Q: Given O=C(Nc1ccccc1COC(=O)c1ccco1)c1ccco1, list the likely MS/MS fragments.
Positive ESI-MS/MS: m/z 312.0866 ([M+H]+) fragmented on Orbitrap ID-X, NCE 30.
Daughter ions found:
130.0650 2
132.0442 100 C8H6NO+
172.0757 13 C11H10NO+
200.0706 20 C12H10NO2+
